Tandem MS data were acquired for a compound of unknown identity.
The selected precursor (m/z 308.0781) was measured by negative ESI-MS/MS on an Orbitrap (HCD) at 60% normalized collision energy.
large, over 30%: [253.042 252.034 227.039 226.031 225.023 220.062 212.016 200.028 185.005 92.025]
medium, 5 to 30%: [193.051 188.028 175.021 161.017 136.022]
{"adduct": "[M-H]-", "neutral_mass": "309.0860", "precursor_ion": "C13H12F2N5S-", "fragments": "253.042 C12H7N5S-; 252.034 C12H6N5S-; 227.039 C11H7N4S-; 226.031 C11H6N4S-; 225.023 C11H5N4S-; 212.016 C10H4N4S-; 161.017 C8H5N2S-; 92.025 C4H2N3-", "formula": "C13H13F2N5S", "rdbe": "9", "groups": "thiophene, pyrazole, pyrimidine", "name": "5-(difluoromethyl)-N-{6-ethylthieno[2,3-d]pyrimidin-4-yl}-1-methyl-1H-pyrazol-4-amine", "smiles": "CCc1cc2c(Nc3cnn(C)c3C(F)F)ncnc2s1"}
